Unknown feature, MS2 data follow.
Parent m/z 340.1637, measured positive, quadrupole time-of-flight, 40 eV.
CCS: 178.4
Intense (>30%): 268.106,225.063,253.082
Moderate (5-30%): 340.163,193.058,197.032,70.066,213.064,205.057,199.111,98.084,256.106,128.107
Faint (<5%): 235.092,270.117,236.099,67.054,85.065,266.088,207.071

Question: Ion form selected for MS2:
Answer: [M+H]+
Question: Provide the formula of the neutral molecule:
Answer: C17H20F3N3O
Question: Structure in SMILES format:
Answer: N#Cc1cc(N2CCN(CC3CCOC3)CC2)ccc1C(F)(F)F
